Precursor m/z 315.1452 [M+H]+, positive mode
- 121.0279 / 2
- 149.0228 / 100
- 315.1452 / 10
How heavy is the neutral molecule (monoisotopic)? 314.1379. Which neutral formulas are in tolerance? C16H18N4O3 (+0.1 ppm), C13H22ClF3N2O (+2.1 ppm), C9H24ClN6O2P (-2.4 ppm); 19 CHNOPSFCl formulas within 5 ppm. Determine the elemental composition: C16H18N4O3. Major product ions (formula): 149.0228 C8H5O3+. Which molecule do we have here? 7-(2H-1,3-BENZODIOXOLE-5-CARBONYL)-3-(PROPAN-2-YL)-5H,6H,7H,8H-[1,2,4]TRIAZOLO[4,3-A]PYRAZINE. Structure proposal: CC(C)c1nnc2n1CCN(C(=O)c1ccc3c(c1)OCO3)C2. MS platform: Orbitrap ID-X. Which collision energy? 45% (normalized).
